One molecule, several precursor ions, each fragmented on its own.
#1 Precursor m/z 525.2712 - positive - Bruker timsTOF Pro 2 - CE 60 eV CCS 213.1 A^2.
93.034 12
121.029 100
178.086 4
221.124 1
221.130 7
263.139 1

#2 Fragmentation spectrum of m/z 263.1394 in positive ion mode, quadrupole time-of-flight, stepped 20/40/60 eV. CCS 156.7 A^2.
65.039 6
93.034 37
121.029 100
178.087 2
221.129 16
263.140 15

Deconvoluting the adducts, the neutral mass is 262.1320 from 525.2712 as [2M+H]+; 262.1321 from 263.1394 as [M+H]+.
Assigned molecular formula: C14H18N2O3. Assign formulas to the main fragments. from the [2M+H]+ precursor, 221.130 C12H17N2O2+; 178.086 C10H12NO2+; 121.029 C7H5O2+; 93.034 C6H5O+. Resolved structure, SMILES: CC(=O)N1CCCN(C(=O)c2cccc(O)c2)CC1.
